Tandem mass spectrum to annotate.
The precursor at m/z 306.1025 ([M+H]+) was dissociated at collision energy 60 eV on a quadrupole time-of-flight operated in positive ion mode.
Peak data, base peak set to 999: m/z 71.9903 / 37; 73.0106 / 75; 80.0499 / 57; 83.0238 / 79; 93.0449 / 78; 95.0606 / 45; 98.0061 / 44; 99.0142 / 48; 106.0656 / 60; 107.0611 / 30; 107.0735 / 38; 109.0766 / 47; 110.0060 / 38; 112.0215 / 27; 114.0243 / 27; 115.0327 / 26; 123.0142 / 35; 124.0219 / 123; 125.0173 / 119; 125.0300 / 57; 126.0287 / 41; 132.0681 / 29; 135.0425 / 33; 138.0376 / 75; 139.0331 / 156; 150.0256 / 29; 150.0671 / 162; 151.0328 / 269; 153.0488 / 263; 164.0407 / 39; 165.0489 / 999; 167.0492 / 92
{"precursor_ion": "C13H16N5O2S+", "formula": "C13H15N5O2S", "name": "N-({2,6-dimethylimidazo[2,1-b][1,3]thiazol-5-yl}methyl)-N,5-dimethyl-1,2,4-oxadiazole-3-carboxamide", "smiles": "c1c(C)sc2nc(C)c(CN(C)C(=O)c3noc(C)n3)n12"}
